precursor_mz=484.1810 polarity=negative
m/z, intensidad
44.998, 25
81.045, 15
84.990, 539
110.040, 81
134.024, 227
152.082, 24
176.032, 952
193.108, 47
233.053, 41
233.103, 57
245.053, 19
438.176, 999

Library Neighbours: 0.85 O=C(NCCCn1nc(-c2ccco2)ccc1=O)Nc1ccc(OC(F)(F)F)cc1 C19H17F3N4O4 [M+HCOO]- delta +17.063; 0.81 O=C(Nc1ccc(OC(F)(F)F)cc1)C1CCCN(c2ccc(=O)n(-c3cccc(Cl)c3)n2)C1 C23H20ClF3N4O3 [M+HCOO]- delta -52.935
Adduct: [M+HCOO]-
Candidate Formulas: C20H24F3N5O3 (-0.7 ppm), C15H25ClF3N9O (+1.2 ppm), C14H25F3N9O2P (+1.6 ppm), C16H34N5O3PS2 (-2.9 ppm), C20H30ClN5O2S (+4.4 ppm); 81 CHNOPSFCl formulas within 5 ppm
Formula: C20H24F3N5O3
Fragments: 438.176 C20H23F3N5O3-; 233.103 C11H13N4O2-; 84.990 CF3O-
Smiles: Cn1nc(C2CCN(CC(=O)Nc3ccc(OC(F)(F)F)cc3)CC2)n(C2CC2)c1=O
Instrument: Orbitrap ID-X
Collision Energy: NCE 15/20/60 merged
